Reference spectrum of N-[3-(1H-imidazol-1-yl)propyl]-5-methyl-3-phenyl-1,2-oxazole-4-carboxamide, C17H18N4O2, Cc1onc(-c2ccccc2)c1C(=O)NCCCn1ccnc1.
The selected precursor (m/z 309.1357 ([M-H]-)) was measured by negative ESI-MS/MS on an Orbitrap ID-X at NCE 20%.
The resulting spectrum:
WEAK: 116.050 [C8H6N-], 131.049. MEDIUM: 82.029 [C4H4NO-], 67.030 [C3H3N2-], 150.066 [C7H8N3O-]. STRONG: 158.060 [C10H8NO-], 309.135 [C17H17N4O2-].
